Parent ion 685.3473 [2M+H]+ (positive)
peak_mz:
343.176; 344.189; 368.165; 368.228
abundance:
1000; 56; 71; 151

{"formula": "C18H22N4O3", "instrument": "Bruker timsTOF Pro 2", "collision_energy": "40 eV", "ccs": "258.2"}
